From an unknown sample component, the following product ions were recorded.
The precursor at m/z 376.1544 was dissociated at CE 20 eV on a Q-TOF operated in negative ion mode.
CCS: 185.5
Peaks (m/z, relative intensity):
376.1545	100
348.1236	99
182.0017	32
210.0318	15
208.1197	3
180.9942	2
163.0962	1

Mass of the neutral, [M-H]- basis: 376.1544 + 1.0073 = 377.1617 Da
formula_candidates=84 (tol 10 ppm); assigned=C18H24ClN5O2; error=-0.5 ppm; rdbe=9
Breaking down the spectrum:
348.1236 C16H19ClN5O2-, loss of ethylene (C2H4)
210.0318 C10H9ClNO2-, loss of C8H14N4
182.0017 C8H5ClNO2-, loss of C10H18N4
These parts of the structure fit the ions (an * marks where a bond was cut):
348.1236 *Oc1cc(Cl)ccc1CNC(=O)N1CCC(c2nncn2C)CC1
210.0318 *C(=O)NCc1ccc(Cl)cc1OCC
182.0017 *Oc1cc(Cl)ccc1CNC(*)=O
Final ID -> CCOc1cc(Cl)ccc1CNC(=O)N1CCC(c2nncn2C)CC1 | C18H24ClN5O2
